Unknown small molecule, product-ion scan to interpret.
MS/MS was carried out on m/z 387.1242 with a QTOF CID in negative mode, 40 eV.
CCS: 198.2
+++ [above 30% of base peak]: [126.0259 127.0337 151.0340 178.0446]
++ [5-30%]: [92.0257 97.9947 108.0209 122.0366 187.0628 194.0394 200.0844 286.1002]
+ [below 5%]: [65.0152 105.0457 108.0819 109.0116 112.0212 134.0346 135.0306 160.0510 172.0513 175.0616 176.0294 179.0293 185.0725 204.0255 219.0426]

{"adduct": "[M+HCOO]-", "neutral_mass": "342.1263", "precursor_ion": "C17H19N6O3S-", "fragments": "200.0844 C11H10N3O-, 194.0394 C8H8N3OS-, 187.0628 C9H7N4O-, 178.0446 C8H8N3S-, 92.0257 C4H2N3-", "formula": "C16H18N6OS", "rdbe": "11", "groups": "amide; pyrazole; thiazole; alkyne", "smiles": "C#CCCC1(CCNC(=O)c2cnn(-c3nc(CC)cs3)c2)N=N1"}
